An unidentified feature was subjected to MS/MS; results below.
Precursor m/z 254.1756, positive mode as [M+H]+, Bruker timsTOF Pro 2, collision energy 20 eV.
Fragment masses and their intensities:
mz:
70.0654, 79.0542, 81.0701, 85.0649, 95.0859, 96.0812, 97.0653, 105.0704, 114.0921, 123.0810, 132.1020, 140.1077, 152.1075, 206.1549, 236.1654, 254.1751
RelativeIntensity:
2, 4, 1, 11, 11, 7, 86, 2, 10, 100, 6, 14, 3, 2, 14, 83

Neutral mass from [M+H]+: 254.1756 - 1.0073 = 253.1683 Da.
Entry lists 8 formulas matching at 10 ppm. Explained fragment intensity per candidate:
C7H23N7OS -0.6 ppm, 14%
C14H23NO3 +2.1 ppm, 100%
C8H24N5O2P +6.2 ppm, 17%
C7H20FN7O2 +8.2 ppm, 49%
Note: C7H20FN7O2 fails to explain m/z 140.1077, but C14H23NO3 accounts for it as C8H14NO+.
C14H23NO3 is favoured by the fragmentation data (+2.1 ppm; RDBE 4).
Fragment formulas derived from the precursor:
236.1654 C14H22NO2+, loss of water (H2O)
140.1077 C8H14NO+, loss of C6H10O2
123.0810 C8H11O+, loss of C6H13NO2
97.0653 C6H9O+, loss of C8H15NO2
95.0859 C7H11+, loss of C7H13NO3
Fragment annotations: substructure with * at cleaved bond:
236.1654 *C1(CNC(=O)C2CC23CCCC3)CCOC1C
140.1077 *NC(=O)C1CC12CCCC2
123.0810 *C(=O)C1CC12CCCC2
97.0653 *CC1(*)CCOC1C
This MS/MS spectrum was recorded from CC1OCCC1(O)CNC(=O)C1CC12CCCC2, which has the formula C14H23NO3.
Any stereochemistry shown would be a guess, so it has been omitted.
